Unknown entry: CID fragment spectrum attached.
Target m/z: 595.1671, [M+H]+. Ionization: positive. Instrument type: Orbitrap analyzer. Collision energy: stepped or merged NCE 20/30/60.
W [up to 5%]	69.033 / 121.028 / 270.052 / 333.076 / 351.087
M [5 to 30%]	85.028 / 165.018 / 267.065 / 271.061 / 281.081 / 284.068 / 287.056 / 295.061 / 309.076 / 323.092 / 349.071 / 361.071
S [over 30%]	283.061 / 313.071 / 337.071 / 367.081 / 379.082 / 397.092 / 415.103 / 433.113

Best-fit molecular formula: C27H30O15. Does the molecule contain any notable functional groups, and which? phenol, alcohol, glycoside, benzene ring. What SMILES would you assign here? O=c1cc(-c2ccc(O)cc2)oc2c(C3OC(CO)C(O)C(O)C3OC3OC(CO)C(O)C(O)C3O)c(O)cc(O)c12.
